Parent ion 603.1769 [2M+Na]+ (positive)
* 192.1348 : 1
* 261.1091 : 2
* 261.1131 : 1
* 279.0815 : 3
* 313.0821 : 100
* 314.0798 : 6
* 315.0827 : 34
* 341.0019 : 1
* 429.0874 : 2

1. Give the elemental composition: C14H15ClN4O
2. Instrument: Bruker timsTOF Pro 2
3. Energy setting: 40 eV
4. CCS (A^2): 240.3
